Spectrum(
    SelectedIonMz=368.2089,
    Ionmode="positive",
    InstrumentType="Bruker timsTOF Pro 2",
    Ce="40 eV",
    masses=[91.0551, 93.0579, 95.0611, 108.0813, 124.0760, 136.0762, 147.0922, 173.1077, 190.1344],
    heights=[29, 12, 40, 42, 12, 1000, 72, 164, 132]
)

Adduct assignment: [M+H]+
Formula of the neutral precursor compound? C20H25N5O2
Which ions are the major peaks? 190.1344 C11H16N3+; 173.1077 C11H13N2+; 147.0922 C9H11N2+; 136.0762 C8H10NO+; 108.0813 C7H10N+; 95.0611 C5H7N2+
Tentative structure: Cc1cc(C)c(CNC(=O)N2C3C=C(c4ccnn4C)CC2CC3)c(=O)[nH]1
